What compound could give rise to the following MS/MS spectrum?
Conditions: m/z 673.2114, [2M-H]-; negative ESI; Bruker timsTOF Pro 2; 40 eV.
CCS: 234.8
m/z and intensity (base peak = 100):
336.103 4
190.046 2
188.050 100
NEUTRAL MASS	337.1096
FRAGMENTS	188.050 C6H10N3O2S-
FORMULA	C15H19N3O4S
SMILES	CC(C)n1cnc(S(=O)(=O)NCc2ccc(CC(=O)O)cc2)c1
NAME	2-(4-{[1-(propan-2-yl)-1H-imidazole-4-sulfonamido]methyl}phenyl)acetic acid
